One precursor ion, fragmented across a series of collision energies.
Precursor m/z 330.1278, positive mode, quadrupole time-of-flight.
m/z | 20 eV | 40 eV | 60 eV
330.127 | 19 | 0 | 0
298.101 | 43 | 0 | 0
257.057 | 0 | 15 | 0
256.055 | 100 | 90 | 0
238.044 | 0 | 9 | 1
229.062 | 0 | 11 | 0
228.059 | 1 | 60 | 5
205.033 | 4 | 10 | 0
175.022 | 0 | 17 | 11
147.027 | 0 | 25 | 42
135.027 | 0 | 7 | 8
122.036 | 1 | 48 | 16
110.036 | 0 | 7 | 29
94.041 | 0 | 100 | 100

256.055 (C13H10N3OS+) rules the low-energy spectrum, and 94.041 (C4H4N3+) rules the high-energy one.
What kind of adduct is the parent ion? [M+H]+. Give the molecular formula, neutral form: C17H19N3O2S. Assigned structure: COCc1c(C(=O)Nc2ccnn2C(C)C)sc2ccccc12.
